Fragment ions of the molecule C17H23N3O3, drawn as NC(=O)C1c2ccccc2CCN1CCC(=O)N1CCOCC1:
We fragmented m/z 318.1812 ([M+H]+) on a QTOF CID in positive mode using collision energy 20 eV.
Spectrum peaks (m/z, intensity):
132.0815  7% / 142.0869  2% / 161.1080  4% / 189.1030  31% / 273.1607  100% / 318.1819  53%
CCS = 176.2
